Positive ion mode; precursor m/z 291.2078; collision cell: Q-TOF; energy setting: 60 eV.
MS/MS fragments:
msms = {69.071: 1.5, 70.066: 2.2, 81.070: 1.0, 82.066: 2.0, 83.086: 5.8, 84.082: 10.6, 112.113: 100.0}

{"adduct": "[M+H]+", "formula": "C17H26N2O2", "rdbe": "6", "smiles": "COc1ccc(C)cc1NC(=O)CCN1CCCCC1C"}
